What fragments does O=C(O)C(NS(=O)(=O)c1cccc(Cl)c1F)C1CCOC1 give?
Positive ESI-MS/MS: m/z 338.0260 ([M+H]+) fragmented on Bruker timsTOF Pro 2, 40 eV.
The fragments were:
262.009 19; 221.979 6; 192.952 100; 176.958 7; 156.997 29; 128.991 51; 101.060 8; 83.049 11
Collision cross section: 174.9
